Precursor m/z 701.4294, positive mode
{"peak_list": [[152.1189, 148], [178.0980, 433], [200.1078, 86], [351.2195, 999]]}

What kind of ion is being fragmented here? [2M+H]+. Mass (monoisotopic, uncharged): 350.2107. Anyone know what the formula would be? C21H26N4O. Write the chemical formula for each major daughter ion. 351.2195 C21H27N4O+; 200.1078 C13H14NO+; 178.0980 C9H12N3O+; 152.1189 C8H14N3+. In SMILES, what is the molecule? CC(C)(C)c1ccc2cc(C(=O)N3CCC(c4ccn[nH]4)CC3)[nH]c2c1. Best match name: 6-tert-butyl-2-[4-(1H-pyrazol-5-yl)piperidine-1-carbonyl]-1H-indole. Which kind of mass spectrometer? Bruker timsTOF Pro 2. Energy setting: 40 eV. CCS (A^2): 266.4.
